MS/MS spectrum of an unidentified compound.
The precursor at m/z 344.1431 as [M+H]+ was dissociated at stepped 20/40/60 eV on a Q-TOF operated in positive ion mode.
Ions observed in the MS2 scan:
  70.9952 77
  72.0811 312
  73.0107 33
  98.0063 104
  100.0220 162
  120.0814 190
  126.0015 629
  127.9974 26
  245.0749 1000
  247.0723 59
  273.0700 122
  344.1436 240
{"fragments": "245.0749 C13H13N2OS+, 126.0015 C5H4NOS+, 72.0811 C4H10N+", "diagnostic_ions": "120.0814 = phenylalanine immonium", "formula": "C18H21N3O2S", "rdbe": "10", "groups": "amide, benzene ring, pyrrolidine, thiazole", "smiles": "Cc1ncsc1C(=O)NC(Cc1ccccc1)C(=O)N1CCCC1"}
